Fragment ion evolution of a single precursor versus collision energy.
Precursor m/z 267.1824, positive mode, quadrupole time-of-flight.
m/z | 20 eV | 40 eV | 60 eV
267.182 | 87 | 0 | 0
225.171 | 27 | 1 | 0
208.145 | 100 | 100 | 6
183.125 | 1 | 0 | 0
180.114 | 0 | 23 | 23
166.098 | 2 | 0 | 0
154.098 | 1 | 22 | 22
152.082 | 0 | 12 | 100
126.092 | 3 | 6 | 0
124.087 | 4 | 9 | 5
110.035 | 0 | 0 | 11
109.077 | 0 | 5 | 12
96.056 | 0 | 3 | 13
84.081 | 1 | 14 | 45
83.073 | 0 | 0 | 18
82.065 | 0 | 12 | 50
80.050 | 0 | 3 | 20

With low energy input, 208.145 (C11H18N3O+) is the prominent product ion; with high energy input, 152.082 (C7H10N3O+) is.
1. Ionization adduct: [M+H]+
2. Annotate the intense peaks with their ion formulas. 225.171 C11H21N4O+; 208.145 C11H18N3O+; 180.114 C9H14N3O+; 154.098 C7H12N3O+; 152.082 C7H10N3O+; 110.035 C4H4N3O+; 109.077 C6H9N2+; 96.056 C4H6N3+
3. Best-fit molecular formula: C13H22N4O2
4. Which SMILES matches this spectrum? CC(=O)NC1CCCN(c2noc(C(C)(C)C)n2)C1
